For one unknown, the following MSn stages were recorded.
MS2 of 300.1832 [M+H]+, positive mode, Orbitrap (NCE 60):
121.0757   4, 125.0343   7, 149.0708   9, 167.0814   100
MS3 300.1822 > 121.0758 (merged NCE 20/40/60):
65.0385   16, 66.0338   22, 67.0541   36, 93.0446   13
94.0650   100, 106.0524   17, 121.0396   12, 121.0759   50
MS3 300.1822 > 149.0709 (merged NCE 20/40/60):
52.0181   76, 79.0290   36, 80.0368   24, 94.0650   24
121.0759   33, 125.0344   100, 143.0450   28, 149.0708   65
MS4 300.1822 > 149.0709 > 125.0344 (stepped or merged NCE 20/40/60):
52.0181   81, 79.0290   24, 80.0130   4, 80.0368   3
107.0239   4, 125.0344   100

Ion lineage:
C16H22N5O+ -(C9H13N3O)-> C7H9N2+
C16H22N5O+ -(C8H13N3)-> C8H9N2O+
- What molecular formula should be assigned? C16H21N5O
- Translate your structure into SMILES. c1(C(=O)N2CCC(c3ccn[nH]3)CC2)cn2c(n1)CCCC2
